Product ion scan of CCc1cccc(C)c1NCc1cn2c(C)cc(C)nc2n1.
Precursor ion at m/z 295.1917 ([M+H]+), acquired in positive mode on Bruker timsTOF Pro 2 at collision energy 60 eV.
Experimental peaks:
strong (>30%): 107.0611 134.0719 160.0875
medium (5-30%): 67.0298 93.0452 120.0561 133.0773
weak (<5%): 66.0346 80.0501 92.0497 94.0403 119.0610
